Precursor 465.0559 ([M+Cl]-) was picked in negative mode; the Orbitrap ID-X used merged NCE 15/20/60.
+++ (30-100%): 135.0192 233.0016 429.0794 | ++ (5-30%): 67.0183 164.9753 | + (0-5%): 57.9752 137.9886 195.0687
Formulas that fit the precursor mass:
C20H19ClN4O3S (-0.3 ppm), C19H21Cl2FN2O4 (+0.6 ppm), C23H15ClF4N2 (+1.2 ppm), C14H19F4N4O3PS (+3.1 ppm), C13H23Cl2F3N2O6 (-4.7 ppm); 157 CHNOPSFCl formulas within 5 ppm
Which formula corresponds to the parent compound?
C20H19ClN4O3S
Proposed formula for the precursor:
C20H19Cl2N4O3S-
Annotate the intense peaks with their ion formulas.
429.0794 C20H18ClN4O3S-; 195.0687 C10H12ClN2-; 67.0183 C4H3O-
Predicted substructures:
amide; aniline nitrogen; benzene ring; piperazine; furan; thiazole; aryl chloride
Proposed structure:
O=C(Nc1nc(CC(=O)N2CCN(c3cccc(Cl)c3)CC2)cs1)c1ccco1
